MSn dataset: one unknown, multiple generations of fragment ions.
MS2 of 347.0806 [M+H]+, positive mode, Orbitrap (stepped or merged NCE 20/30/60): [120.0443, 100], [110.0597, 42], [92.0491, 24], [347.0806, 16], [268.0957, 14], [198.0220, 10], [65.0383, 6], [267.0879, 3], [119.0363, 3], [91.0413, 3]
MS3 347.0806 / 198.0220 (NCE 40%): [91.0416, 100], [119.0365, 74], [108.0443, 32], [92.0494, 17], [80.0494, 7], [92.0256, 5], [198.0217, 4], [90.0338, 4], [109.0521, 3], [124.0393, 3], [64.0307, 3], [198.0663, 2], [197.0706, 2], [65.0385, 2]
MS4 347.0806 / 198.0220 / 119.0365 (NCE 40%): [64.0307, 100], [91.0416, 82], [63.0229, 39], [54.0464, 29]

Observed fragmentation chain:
C15H15N4O4S+, minus C7H7N3O gives C8H8NO3S+, minus CH3O2S gives C7H5NO+
- Chemical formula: C15H14N4O4S
- Structure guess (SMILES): Cc1noc2ncc(NC(=O)c3cccc(NS(C)(=O)=O)c3)cc12
